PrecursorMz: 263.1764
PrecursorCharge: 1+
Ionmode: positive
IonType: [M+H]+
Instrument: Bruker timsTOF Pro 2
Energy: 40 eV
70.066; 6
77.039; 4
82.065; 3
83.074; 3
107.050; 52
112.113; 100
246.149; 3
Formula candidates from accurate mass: C13H27O3P (-2.5 ppm), C15H22N2O2 (+3.8 ppm), C10H23ClN6 (+7.1 ppm), C8H19FN8O (+9.7 ppm); 8 CHNOPSFCl formulas within 10 ppm. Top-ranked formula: C15H22N2O2. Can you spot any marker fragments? 77.039 = phenyl. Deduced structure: CC1CCNC(C)C1NC(=O)Cc1cccc(O)c1.
